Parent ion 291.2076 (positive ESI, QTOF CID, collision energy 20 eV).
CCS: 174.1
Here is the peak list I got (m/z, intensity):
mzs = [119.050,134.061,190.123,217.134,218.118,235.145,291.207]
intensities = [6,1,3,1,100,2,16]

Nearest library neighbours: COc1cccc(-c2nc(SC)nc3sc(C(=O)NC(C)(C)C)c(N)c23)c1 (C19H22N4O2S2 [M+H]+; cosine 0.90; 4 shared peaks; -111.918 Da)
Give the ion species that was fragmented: [M+H]+
Top-ranked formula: C17H26N2O2
Precursor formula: C17H27N2O2+
The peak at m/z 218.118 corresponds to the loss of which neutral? C4H11N
Annotated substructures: amide, benzene ring
SMILES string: CCC(C)NC(=O)c1cccc(CNC(=O)CC(C)C)c1
